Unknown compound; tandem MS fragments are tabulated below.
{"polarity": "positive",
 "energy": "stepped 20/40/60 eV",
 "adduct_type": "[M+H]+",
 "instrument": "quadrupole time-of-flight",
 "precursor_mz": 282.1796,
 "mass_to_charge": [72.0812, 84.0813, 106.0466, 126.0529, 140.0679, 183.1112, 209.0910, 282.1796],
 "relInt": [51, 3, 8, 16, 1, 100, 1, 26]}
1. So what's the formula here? C12H22F3N3O
2. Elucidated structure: O=C(C(N)C(C)C)N1CCN(CC(F)(F)F)C(C)C1
